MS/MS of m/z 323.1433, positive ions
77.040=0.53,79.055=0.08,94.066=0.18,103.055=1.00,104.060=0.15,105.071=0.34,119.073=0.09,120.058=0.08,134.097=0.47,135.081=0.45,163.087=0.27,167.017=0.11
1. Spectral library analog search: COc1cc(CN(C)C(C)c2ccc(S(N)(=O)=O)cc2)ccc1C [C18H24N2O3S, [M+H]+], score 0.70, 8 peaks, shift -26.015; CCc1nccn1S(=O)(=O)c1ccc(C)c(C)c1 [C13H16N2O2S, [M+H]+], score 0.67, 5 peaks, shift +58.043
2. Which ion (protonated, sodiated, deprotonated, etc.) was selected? [M+H]+
3. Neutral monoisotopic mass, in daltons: 322.1351
4. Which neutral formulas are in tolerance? C24H18O (+0.8 ppm), C16H22N2O3S (+2.8 ppm), C15H27ClO3S (-2.9 ppm), C9H19FN8O2S (+7.6 ppm), C13H23F5OS (-9.2 ppm); 45 CHNOPSFCl formulas within 10 ppm
5. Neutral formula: C16H22N2O3S
6. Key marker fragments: 77.040 = phenyl
7. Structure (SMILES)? COCCc1ccc(S(=O)(=O)N(C)C(C)(C#N)C2CC2)cc1
8. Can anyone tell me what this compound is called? N-(1-cyano-1-cyclopropylethyl)-4-(2-methoxyethyl)-N-methylbenzene-1-sulfonamide
9. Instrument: Bruker timsTOF Pro 2
10. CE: 40 eV
11. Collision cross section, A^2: 185.8
